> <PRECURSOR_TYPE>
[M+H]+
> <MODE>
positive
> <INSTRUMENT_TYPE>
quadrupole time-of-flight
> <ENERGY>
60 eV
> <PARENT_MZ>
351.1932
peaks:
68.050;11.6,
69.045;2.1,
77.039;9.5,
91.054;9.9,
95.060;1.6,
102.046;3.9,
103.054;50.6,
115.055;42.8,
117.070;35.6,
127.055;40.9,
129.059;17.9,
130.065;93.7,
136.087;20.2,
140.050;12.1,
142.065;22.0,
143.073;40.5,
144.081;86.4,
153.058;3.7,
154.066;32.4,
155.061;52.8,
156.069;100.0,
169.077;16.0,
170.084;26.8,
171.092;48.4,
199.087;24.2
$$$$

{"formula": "C19H22N6O", "rdbe": "12", "groups": "amide; benzene ring; pyrazole", "smiles": "Cc1nc2n(n1)CCCC2NC(=O)c1ccc(C)c(-c2cnn(C)c2)c1"}
